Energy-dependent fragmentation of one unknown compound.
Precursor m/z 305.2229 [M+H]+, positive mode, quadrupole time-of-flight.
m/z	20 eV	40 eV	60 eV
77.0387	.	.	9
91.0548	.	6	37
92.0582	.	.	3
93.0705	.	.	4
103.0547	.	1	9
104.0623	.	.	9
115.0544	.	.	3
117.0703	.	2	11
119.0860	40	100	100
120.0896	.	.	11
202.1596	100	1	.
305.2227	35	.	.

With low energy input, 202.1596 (C14H20N+) is the prominent product ion; with high energy input, 119.0860 (C9H11+) is.
FRAGMENTS	202.1596 C14H20N+, 119.0860 C9H11+, 117.0703 C9H9+, 91.0548 C7H7+
FORMULA	C18H28N2O2
SMILES	CCN(CC(=O)O)C1CCN(Cc2c(C)cccc2C)CC1
